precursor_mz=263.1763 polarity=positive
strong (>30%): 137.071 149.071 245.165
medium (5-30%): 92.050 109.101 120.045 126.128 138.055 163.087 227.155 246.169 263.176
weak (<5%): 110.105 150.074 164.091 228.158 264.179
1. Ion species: [M+H]+
2. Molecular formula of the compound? C15H22N2O2
3. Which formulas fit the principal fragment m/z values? 245.165 C15H21N2O+, 227.155 C15H19N2+, 163.087 C9H11N2O+, 149.071 C8H9N2O+, 137.071 C7H9N2O+, 120.045 C7H6NO+, 109.101 C8H13+, 92.050 C6H6N+
4. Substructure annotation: amide, alcohol, pyridine
5. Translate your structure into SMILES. Cc1cccc(C(=O)NCC(O)C2CCCCC2)n1
6. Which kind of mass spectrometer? Bruker timsTOF Pro 2
7. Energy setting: 20 eV
8. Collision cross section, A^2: 168.5
